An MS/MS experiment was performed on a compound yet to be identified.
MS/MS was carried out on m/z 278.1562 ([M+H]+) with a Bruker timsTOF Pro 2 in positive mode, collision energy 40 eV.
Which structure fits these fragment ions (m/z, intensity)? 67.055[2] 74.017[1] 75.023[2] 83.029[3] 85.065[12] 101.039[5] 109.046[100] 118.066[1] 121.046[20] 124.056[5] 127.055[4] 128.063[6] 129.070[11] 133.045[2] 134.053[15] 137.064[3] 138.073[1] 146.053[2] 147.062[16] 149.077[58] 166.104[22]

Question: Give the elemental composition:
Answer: C16H20FNO2
Question: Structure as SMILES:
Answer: O=C(NCC1(c2cccc(F)c2)CC1)C1CCOCC1
